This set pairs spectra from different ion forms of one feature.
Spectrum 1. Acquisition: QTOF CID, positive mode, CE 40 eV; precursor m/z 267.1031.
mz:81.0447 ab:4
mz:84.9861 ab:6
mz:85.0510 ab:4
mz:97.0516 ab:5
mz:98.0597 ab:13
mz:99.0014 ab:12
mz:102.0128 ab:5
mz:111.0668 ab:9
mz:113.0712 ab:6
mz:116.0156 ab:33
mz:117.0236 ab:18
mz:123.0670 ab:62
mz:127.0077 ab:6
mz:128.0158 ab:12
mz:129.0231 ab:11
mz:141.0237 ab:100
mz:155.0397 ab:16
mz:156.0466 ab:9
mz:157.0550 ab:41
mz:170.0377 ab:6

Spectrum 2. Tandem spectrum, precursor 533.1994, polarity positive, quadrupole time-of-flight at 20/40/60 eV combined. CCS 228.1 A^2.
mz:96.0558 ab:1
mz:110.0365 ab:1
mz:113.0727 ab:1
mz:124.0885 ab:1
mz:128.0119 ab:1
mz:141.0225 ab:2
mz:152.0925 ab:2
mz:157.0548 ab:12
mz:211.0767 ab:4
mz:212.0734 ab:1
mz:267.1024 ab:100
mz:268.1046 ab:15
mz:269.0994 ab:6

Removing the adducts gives 266.0958 from 267.1031 as [M+H]+; 266.0961 from 533.1994 as [2M+H]+.
1. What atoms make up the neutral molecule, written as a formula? C10H14N6OS
2. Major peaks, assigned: from the [2M+H]+ precursor, 267.1024 C10H15N6OS+; 211.0767 C7H11N6S+; 157.0548 C5H9N4S+
3. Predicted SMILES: CCc1nc(CSc2nnc(N)n2C2CC2)no1
